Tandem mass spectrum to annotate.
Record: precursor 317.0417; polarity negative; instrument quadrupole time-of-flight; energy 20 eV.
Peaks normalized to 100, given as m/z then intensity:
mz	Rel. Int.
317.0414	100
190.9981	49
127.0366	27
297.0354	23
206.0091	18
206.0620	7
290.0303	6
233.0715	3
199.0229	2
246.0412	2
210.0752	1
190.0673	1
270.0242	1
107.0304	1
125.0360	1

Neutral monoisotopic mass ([M-H]-): 317.0417 + 1.0073 = 318.0490 Da
A 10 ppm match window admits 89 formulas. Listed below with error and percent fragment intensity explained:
C12H12F2N2O4S +1.2 ppm, 100%
C9H13F3N2O5S -2.4 ppm, 100%
C7H13ClF2N6O2S +3.9 ppm, 100%
Spectrum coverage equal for C12H12F2N2O4S and C9H13F3N2O5S. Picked C12H12F2N2O4S, +1.2 ppm, RDBE 7.
Consistent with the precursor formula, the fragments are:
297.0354 C12H10FN2O4S-, loss of hydrogen fluoride (FH)
290.0303 C11H10F2NO4S-, loss of hydrogen cyanide (CHN)
206.0091 C7H6F2NO2S-, loss of C5H5NO2
190.9981 C7H5F2O2S-, loss of C5H6N2O2
127.0366 C7H5F2-, loss of C5H6N2O4S
Annotation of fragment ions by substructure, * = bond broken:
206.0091 *NS(=O)(=O)c1cc(F)c(C)cc1F
190.9981 *S(=O)(=O)c1cc(F)c(C)cc1F
127.0366 *c1cc(F)c(C)cc1F
Record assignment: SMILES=Cc1cc(F)c(S(=O)(=O)NC2CCC(=O)NC2=O)cc1F; formula=C12H12F2N2O4S
